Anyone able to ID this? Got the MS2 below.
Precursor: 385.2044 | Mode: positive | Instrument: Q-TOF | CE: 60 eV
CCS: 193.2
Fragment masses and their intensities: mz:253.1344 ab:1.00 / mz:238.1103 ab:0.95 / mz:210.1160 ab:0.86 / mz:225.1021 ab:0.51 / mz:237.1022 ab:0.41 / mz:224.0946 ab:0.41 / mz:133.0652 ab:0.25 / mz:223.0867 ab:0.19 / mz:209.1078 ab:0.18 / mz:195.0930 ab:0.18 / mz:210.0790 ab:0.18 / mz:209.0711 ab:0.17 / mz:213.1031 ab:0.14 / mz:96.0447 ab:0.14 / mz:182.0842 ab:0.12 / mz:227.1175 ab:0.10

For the [M+H]+ case the neutral comes to 385.2044 - 1.0073 = 384.1971 Da.
Elemental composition C21H25FN4O2 (+2.5 ppm, RDBE 11), picked from 69 formulas within 10 ppm.
Candidate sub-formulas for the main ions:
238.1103 C15H14N2O+, loss of C6H12FN2O
237.1022 C15H13N2O+, loss of C6H13FN2O
225.1021 C14H13N2O+, loss of C7H13FN2O
224.0946 C14H12N2O+, loss of C7H14FN2O
223.0867 C14H11N2O+, loss of C7H15FN2O
210.0790 C13H10N2O+, loss of C8H16FN2O
209.1078 C14H13N2+, loss of C7H13FN2O2
209.0711 C13H9N2O+, loss of C8H17FN2O
96.0447 C5H6NO+, loss of C16H20FN3O
Hence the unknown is c1(OC)ccc(-c2ccnc(C3CCN(C(=O)C4(F)CCNC4)CC3)n2)cc1, corresponding to C21H25FN4O2.
